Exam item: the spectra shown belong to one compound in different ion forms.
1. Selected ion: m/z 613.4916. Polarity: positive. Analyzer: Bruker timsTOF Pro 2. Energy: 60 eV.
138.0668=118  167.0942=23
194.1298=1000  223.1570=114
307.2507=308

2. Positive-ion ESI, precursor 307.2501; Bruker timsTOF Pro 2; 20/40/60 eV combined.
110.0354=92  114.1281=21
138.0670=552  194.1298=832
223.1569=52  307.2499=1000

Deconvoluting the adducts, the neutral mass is 306.2422 from 613.4916 as [2M+H]+; 306.2428 from 307.2501 as [M+H]+.
- Proposed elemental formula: C17H30N4O
- Label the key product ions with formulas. from the [2M+H]+ precursor, 307.2507 C17H31N4O+, 223.1570 C11H19N4O+, 194.1298 C10H16N3O+, 138.0668 C6H8N3O+
- Proposed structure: c1nn(CC(C)C)c(CC)c1NC(=O)N1CC(C)(C)C1(C)C
- Library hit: N-[5-ethyl-1-(2-methylpropyl)-1H-pyrazol-4-yl]-2,2,3,3-tetramethylazetidine-1-carboxamide
